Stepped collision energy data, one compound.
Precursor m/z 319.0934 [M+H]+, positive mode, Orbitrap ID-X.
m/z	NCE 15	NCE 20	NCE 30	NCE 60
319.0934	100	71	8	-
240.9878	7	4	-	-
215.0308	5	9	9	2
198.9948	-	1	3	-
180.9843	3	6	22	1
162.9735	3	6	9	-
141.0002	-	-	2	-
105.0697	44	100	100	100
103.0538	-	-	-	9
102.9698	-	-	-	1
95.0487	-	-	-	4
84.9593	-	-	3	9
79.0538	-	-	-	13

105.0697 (C8H9+) becomes the base peak at high energy, while 319.0934 (C16H19N2OS2+) holds that role at low energy.
Q: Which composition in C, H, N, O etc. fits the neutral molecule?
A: C16H18N2OS2
Q: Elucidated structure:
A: CSc1nc2c(c(=O)n1CCc1ccccc1)SC(C)C2
